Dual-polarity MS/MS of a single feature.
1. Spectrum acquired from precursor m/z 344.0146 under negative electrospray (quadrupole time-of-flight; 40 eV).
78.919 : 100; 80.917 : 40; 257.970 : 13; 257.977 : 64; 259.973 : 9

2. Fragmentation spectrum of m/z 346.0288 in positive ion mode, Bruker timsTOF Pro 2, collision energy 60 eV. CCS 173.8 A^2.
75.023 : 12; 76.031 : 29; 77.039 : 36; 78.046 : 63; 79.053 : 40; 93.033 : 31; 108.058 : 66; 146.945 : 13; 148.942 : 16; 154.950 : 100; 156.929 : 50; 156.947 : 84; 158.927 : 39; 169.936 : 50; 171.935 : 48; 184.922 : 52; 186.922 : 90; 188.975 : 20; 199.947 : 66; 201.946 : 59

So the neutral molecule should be 345.0219 from 344.0146 as [M-H]-, 345.0215 from 346.0288 as [M+H]+.
formula: C13H16BrNO5
fragments: from the [M-H]- precursor, 257.977 C9H9BrNO3-; 78.919 Br-
smiles: COc1cc(C(=O)NCC(C)C(=O)O)cc(OC)c1Br
